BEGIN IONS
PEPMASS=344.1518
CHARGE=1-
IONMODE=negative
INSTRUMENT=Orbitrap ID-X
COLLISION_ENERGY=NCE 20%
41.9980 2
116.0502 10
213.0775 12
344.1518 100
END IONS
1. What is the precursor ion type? [M-H]-
2. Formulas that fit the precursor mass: C20H19N5O (+0.3 ppm), C12H20F5N5O (+0.8 ppm), C10H25F2N7S2 (+2.9 ppm); 26 CHNOPSFCl formulas within 5 ppm
3. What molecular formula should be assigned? C20H19N5O
4. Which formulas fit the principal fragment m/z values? 213.0775 C11H9N4O-; 116.0502 C8H6N-
5. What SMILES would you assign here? Cn1nccc1-c1ccc(CNC(=O)Cn2ccc3ccccc32)cn1
